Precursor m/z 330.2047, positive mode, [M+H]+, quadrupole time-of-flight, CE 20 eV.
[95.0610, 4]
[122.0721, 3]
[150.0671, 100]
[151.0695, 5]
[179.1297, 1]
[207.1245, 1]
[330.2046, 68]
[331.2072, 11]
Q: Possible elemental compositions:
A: C15H28ClN5O (-2.5 ppm), C16H23N7O (+3.1 ppm), C16H31N3S2 (+4.5 ppm), C20H27NO3 (-5.1 ppm); 22 CHNOPSFCl formulas within 10 ppm
Q: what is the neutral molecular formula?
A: C16H23N7O
Q: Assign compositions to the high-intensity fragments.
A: 150.0671 C7H8N3O+, 95.0610 C5H7N2+
Q: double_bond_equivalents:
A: 9
Q: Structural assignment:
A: CCc1nc(C2CCN(C(=O)c3cnc(N(C)C)cn3)CC2)n[nH]1
